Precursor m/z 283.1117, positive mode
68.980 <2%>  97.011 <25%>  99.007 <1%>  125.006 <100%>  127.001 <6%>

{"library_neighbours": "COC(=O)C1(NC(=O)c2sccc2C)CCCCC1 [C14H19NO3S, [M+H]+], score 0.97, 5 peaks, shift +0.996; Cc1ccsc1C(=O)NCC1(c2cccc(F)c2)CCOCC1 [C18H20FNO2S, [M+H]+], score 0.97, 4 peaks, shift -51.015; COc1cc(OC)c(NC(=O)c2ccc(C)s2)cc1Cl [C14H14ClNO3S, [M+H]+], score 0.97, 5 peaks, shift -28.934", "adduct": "[M+H]+", "formula": "C13H18N2O3S", "precursor_ion": "C13H19N2O3S+", "fragments": "125.006 C6H5OS+, 97.011 C5H5S+", "smiles": "N1(C(=O)c2ccc(C)s2)CCN(C(C)C(=O)O)CC1", "name": "2-[4-(5-methylthiophene-2-carbonyl)piperazin-1-yl]propanoic acid", "instrument": "Bruker timsTOF Pro 2", "collision_energy": "60 eV", "ccs": "167.7"}
